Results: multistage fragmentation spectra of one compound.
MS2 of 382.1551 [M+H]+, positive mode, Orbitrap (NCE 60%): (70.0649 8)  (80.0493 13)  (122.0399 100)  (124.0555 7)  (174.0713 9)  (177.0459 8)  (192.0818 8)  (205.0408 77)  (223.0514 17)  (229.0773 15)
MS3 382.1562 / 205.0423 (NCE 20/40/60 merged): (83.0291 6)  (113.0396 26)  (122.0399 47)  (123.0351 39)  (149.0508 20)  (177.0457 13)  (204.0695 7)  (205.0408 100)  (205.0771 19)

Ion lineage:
C21H21FN3O3+, minus C11H15NO gives C10H6FN2O2+
{"formula": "C21H20FN3O3", "smiles": "CCCOc1cn(-c2ccc(F)cc2)nc1C(=O)Nc1cccc(C(C)=O)c1"}
